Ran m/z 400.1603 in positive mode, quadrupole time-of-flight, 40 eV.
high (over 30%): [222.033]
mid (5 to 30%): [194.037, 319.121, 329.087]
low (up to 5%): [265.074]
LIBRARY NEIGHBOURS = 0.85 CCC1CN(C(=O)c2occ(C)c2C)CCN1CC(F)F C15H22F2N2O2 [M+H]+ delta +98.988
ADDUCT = [M+H]+
FORMULA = C19H24ClF2N3O2
SMILES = CCC1CN(C(=O)c2cc(N3CCCC3=O)ccc2Cl)CCN1CC(F)F
NAME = 1-{4-chloro-3-[4-(2,2-difluoroethyl)-3-ethylpiperazine-1-carbonyl]phenyl}pyrrolidin-2-one
